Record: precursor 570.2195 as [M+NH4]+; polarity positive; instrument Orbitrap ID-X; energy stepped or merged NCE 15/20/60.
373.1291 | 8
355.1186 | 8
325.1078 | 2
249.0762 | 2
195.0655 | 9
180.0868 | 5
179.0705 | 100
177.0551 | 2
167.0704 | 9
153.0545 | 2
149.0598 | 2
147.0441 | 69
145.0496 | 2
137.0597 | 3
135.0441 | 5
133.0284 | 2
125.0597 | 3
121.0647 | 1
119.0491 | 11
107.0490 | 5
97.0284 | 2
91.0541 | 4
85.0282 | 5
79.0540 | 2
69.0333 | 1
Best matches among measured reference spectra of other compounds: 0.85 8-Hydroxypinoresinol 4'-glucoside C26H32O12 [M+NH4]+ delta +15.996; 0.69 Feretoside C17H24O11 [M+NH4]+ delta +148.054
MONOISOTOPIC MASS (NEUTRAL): 552.1843
Formula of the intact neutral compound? C26H32O13
Formula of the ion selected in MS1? C26H36NO13+
Top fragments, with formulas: 179.0705 C10H11O3+, 147.0441 C9H7O2+, 119.0491 C8H7O+
Loss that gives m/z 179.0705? C16H25NO10
Compound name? Prinsepiol-4-O-Beta-D-Glucopyranoside
Identify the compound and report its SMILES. COc1cc(C2OCC3(O)C(c4ccc(OC5OC(CO)C(O)C(O)C5O)c(OC)c4)OCC23O)ccc1O
Which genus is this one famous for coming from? Valeriana
